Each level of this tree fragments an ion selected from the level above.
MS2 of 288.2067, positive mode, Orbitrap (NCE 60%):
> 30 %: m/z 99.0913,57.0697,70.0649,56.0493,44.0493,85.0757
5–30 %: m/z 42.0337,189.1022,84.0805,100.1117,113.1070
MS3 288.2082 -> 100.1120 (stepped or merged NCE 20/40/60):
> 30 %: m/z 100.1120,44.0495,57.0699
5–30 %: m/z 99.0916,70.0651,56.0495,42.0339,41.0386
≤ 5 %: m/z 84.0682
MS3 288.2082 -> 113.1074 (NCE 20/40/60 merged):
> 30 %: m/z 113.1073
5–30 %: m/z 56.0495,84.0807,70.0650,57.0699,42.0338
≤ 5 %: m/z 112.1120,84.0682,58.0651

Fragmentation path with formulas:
C17H26N3O+ -(C11H12N2O)-> C6H14N+
C17H26N3O+ -(C11H13NO)-> C6H13N2+
Ion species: [M+H]+. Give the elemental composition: C17H25N3O. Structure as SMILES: CC(C)CN1CCN(CCOc2cccc(C#N)c2)CC1.
